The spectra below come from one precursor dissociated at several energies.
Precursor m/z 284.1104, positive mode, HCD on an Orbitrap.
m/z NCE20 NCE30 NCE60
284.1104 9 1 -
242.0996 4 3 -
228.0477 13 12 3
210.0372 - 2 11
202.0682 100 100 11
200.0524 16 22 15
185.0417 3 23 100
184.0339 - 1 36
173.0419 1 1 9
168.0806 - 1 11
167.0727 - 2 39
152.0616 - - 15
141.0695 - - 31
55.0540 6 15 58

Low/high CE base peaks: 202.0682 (C12H12NS+) / 185.0417 (C12H9S+).
1. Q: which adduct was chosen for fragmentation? [M+H-H2O]+
2. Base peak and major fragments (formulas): 228.0477 C13H10NOS+, 210.0372 C13H8NS+, 202.0682 C12H12NS+, 200.0524 C12H10NS+, 185.0417 C12H9S+, 184.0339 C12H8S+, 168.0806 C12H10N+, 167.0727 C12H9N+
3. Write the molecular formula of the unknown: C17H19NO2S
4. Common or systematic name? 2-cyclopropyl-N-{2-hydroxy-2-[4-(thiophen-2-yl)phenyl]ethyl}acetamide
5. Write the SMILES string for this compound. O=C(CC1CC1)NCC(O)c1ccc(-c2cccs2)cc1
